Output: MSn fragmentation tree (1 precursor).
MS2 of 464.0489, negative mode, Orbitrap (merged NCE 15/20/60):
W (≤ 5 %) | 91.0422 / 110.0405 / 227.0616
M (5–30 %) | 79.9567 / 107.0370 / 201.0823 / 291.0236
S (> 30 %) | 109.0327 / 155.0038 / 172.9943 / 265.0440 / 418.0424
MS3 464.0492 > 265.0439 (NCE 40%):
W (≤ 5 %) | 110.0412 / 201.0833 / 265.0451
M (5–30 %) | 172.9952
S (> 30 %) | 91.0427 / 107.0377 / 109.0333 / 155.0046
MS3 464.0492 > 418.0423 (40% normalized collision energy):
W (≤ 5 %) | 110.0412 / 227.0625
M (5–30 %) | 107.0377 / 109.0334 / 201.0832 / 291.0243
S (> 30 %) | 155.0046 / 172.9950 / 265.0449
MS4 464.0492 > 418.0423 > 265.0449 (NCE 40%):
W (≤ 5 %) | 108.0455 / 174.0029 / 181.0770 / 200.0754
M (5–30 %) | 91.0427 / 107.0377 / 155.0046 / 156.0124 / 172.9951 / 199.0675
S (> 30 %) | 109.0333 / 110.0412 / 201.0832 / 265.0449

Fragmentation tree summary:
C20H16ClFN3O5S- -(CH2O2)-> C19H14ClFN3O3S- -(C7H4ClNO)-> C12H10FN2O2S-
adduct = [M+HCOO]-
formula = C19H15ClFN3O3S
smiles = O=C(Nc1ccc(Cl)cc1)Nc1ccc(S(=O)(=O)Nc2ccc(F)cc2)cc1
